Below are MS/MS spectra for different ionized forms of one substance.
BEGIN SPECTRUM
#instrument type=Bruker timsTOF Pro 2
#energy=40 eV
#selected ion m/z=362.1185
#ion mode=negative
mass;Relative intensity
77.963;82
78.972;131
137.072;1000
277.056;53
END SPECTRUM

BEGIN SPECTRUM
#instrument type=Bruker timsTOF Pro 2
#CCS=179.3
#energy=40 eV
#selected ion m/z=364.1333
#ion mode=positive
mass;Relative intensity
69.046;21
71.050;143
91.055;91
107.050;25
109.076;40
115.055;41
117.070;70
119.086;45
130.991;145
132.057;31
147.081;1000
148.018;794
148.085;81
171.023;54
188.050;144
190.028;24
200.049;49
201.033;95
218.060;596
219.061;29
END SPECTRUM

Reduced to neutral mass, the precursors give 363.1258 from 362.1185 as [M-H]-, 363.1260 from 364.1333 as [M+H]+.
Q: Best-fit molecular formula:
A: C17H21N3O4S
Q: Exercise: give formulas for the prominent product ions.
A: from the [M+H]+ precursor, 147.081 C10H11O+, 130.991 C3H3N2O2S+, 117.070 C9H9+, 91.055 C7H7+, 71.050 C4H7O+
Q: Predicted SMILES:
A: COc1cccc2c1CCC2NS(=O)(=O)c1cnn(C2CCOC2)c1
Q: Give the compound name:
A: N-(4-methoxy-2,3-dihydro-1H-inden-1-yl)-1-(oxolan-3-yl)-1H-pyrazole-4-sulfonamide
